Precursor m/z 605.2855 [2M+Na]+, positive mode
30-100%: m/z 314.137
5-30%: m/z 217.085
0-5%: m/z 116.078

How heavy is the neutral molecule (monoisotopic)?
291.1471
Q: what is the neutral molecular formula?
C16H21NO4
Q: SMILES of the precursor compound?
CCOc1ccc(CCC(=O)N2CCCC2C(=O)O)cc1
Name:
(2R)-1-[3-(4-ethoxyphenyl)propanoyl]pyrrolidine-2-carboxylic acid
MS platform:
Bruker timsTOF Pro 2
Which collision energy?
60 eV
Collision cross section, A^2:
224.3
